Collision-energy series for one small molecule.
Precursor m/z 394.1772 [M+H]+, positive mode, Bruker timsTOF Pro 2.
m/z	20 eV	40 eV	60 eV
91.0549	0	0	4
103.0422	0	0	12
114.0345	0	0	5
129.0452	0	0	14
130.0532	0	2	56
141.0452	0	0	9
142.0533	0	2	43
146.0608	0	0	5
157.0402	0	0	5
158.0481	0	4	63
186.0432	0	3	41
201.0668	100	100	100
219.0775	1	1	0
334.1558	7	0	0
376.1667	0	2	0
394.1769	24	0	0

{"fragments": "201.0668 C11H9N2O2+, 186.0432 C10H6N2O2+, 158.0481 C9H6N2O+, 142.0533 C9H6N2+, 130.0532 C8H6N2+, 129.0452 C8H5N2+, 103.0422 C7H5N+", "formula": "C22H23N3O4", "smiles": "COC(=O)C(C)(C)c1ccc(NC(=O)c2ccn(-c3cccc(OC)c3)n2)cc1"}
